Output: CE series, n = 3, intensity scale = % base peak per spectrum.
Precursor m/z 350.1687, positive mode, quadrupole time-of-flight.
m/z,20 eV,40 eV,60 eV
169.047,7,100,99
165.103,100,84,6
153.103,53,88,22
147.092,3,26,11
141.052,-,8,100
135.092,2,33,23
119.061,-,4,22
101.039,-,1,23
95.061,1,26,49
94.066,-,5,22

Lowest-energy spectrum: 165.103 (C9H13N2O+) on top. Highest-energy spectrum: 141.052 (C8H7F2+) on top.
{"adduct": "[M+H]+", "fragments": "169.047 C9H7F2O+; 165.103 C9H13N2O+; 141.052 C8H7F2+; 119.061 C7H7N2+; 101.039 C8H5+; 94.066 C6H8N+", "formula": "C18H21F2N3O2", "smiles": "Cn1cc(C2OCCC2CNC(=O)c2ccc(C(C)(F)F)cc2)cn1", "name": "rac-4-(1,1-difluoroethyl)-N-{[(2R,3S)-2-(1-methyl-1H-pyrazol-4-yl)oxolan-3-yl]methyl}benzamide"}
